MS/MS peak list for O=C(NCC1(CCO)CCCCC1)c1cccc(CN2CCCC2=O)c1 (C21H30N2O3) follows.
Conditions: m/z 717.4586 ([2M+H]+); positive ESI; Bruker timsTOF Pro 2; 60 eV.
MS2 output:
> Mz 202.0869 Int 100 [C12H12NO2+]
> Mz 341.2225 Int 88 [C21H29N2O2+]
> Mz 359.2339 Int 24 [C21H31N2O3+]
> Mz 140.1440 Int 10 [C9H18N+]
> Mz 220.0973 Int 6
> Mz 119.0495 Int 5 [C8H7O+]
> Mz 201.1030 Int 4 [C12H13N2O+]
Ion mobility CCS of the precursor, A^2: 275.0
